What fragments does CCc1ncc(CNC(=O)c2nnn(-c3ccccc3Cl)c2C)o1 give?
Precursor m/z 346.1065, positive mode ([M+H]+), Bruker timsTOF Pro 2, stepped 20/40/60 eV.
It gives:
{"mz_array": [110.060, 111.000, 152.027, 153.067, 164.027, 192.022, 262.074, 346.108], "intensity_array": [81, 49, 47, 51, 68, 75, 44, 100]}
Ion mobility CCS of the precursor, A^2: 188.8
